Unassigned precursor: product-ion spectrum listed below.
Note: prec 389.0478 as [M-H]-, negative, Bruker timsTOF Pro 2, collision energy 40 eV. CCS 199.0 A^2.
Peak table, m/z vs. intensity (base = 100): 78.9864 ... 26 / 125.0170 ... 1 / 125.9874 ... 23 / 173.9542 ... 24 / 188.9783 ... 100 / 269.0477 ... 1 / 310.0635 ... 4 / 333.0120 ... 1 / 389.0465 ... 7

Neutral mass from [M-H]-: 389.0478 + 1.0073 = 390.0551 Da.
We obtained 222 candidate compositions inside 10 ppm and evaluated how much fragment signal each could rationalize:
C16H15N4O4PS -0.2 ppm, 100%
C10H14F3N4O7P -0.4 ppm, 100%
C17H15ClN4O3S -0.7 ppm, 100%
C14H18N2O7S2 -1.2 ppm, 100%
Coverage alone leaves C17H15ClN4O3S and C14H18N2O7S2 tied. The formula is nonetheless C17H15ClN4O3S (-0.7 ppm, RDBE 12).
Consistent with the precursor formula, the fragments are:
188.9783 C7H6ClO2S-, loss of C10H8N4O
78.9864 CH3O2S-, loss of C16H11ClN4O
Substructures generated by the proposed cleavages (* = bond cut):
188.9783 *c1ccc(Cl)c(S(C)(=O)=O)c1
78.9864 *S(C)(=O)=O
The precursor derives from 4-chloro-3-methanesulfonyl-N-[3-(1-methyl-1H-1,2,4-triazol-3-yl)phenyl]benzamide (C17H15ClN4O3S), SMILES Cn1cnc(-c2cccc(NC(=O)c3ccc(Cl)c(S(C)(=O)=O)c3)c2)n1.
